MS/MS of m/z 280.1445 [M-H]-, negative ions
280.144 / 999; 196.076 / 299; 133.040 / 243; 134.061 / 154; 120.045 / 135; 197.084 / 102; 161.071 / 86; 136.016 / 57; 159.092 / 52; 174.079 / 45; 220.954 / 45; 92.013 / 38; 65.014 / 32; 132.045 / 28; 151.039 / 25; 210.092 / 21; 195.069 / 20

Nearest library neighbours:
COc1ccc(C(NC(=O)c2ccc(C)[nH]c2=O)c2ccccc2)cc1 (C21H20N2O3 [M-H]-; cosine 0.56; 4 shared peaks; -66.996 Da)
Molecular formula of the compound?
C17H19N3O
Which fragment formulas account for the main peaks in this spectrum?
197.084 C13H11NO-, 196.076 C13H10NO-, 174.079 C10H10N2O-, 161.071 C9H9N2O-, 159.092 C10H11N2-, 120.045 C7H6NO-
What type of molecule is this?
Organic nitrogen compounds > Organonitrogen compounds > Amines
What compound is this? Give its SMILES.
Cc1ccc(N(CC2=NCCN2)c2cccc(O)c2)cc1
What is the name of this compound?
phentolamine
MS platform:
Orbitrap ID-X
Collision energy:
NCE 20/30/60 merged
